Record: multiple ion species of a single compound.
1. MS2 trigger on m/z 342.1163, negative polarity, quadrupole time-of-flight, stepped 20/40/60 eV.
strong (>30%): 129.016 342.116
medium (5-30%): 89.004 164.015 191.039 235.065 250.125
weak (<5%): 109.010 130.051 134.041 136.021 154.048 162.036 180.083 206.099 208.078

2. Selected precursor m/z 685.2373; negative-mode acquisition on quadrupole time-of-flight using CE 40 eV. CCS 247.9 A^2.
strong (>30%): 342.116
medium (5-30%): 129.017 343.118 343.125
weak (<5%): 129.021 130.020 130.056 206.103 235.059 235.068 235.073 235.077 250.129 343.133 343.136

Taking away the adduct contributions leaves 343.1236 from 342.1163 as [M-H]-, 343.1223 from 685.2373 as [2M-H]-.
- Molecular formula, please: C16H19F2NO5
- Major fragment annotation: from the [2M-H]- precursor, 342.116 C16H18F2NO5-
- What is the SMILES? CC(C)C(Oc1ccc(F)cc1F)C(=O)N1CCOC(C(=O)O)C1
